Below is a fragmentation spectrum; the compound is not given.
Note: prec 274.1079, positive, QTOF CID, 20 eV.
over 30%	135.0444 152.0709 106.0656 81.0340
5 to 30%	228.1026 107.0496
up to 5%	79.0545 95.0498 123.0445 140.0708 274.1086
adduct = [M+H]+
formula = C15H15NO4
smiles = O=C(CCc1ccco1)NC(C(=O)O)c1ccccc1
name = 2-[3-(furan-2-yl)propanamido]-2-phenylacetic acid
